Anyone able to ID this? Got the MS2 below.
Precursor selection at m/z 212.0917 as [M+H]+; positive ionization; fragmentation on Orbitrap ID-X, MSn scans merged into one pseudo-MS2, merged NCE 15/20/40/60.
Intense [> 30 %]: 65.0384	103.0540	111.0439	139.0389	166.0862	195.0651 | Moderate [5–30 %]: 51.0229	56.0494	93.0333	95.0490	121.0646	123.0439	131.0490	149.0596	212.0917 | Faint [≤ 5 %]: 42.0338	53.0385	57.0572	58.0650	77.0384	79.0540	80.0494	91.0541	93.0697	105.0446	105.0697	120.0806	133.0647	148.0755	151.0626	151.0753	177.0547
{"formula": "C10H13NO4", "name": "methyldopa", "smiles": "OC(=O)C(C)(N)Cc1ccc(O)c(O)c1"}
